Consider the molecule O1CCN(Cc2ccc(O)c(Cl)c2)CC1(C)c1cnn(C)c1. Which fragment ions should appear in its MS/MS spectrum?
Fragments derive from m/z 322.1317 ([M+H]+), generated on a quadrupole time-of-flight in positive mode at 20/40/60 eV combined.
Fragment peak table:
| m/z | rel. int. | ion |
|---|---|---|
| 77.0395 | 6 | C6H5+ |
| 100.0765 | 8 | C5H10NO+ |
| 105.0343 | 4 | C7H5O+ |
| 137.0959 | 3 |  |
| 139.0873 | 2 | C7H11N2O+ |
| 141.0110 | 100 | C7H6ClO+ |
| 182.1296 | 45 | C9H16N3O+ |
| 240.0794 | 15 | C12H15ClNO2+ |
| 322.1318 | 19 | C16H21ClN3O2+ |
CCS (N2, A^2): 174.6
